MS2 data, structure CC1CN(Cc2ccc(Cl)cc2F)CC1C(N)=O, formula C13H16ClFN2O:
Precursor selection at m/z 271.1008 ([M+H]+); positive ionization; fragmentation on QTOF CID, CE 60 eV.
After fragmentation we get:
(81.0139, 25)|(83.0292, 91)|(107.0294, 427)|(108.0370, 257)|(116.9907, 116)|(123.0003, 27)|(143.0066, 1000)
